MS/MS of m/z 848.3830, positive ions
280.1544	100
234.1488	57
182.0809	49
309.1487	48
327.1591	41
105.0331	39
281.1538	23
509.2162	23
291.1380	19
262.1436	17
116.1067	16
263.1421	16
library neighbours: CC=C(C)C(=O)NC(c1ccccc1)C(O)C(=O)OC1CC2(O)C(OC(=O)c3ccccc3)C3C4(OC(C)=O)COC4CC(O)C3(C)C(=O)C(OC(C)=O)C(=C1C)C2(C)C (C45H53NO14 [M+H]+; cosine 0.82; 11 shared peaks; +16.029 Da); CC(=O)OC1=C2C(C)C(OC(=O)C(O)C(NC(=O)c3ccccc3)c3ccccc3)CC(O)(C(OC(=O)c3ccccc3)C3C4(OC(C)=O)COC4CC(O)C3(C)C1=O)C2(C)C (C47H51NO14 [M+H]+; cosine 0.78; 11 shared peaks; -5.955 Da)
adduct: [M+H]+
formula: C46H57NO14
fragments: 509.2162 C29H33O8+, 280.1544 C15H22NO4+, 262.1436 C15H20NO3+, 234.1488 C14H20NO2+, 116.1067 C6H14NO+, 105.0331 C7H5O+
rdbe: 19
class: Lipids and lipid-like molecules / Prenol lipids
smiles: CCCCCC(=O)NC(c1ccccc1)C(O)C(=O)OC1CC2(O)C(OC(=O)c3ccccc3)C3C4(OC(C)=O)COC4CC(O)C3(C)C(=O)C(OC(C)=O)C(=C1C)C2(C)C
name: Taxol C
main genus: Taxus
instrument: Orbitrap ID-X
collision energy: 20% (normalized)
